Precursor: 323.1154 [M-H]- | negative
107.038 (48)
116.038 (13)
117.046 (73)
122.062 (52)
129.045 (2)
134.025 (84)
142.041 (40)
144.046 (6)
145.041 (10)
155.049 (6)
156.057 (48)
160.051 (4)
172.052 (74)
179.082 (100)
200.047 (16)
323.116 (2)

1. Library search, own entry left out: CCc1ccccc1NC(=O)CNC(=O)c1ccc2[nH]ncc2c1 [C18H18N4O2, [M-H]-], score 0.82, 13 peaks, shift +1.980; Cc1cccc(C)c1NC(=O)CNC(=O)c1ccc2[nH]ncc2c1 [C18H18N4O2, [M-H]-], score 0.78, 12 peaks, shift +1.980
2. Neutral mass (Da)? 324.1222
3. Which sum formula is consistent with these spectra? C17H16N4O3
4. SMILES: COc1cccc(NC(=O)CNC(=O)c2ccc3[nH]ncc3c2)c1
5. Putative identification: 2-[(1H-indazol-5-yl)formamido]-N-(3-methoxyphenyl)acetamide
6. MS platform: Bruker timsTOF Pro 2
7. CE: 40 eV
8. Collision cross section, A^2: 184.6
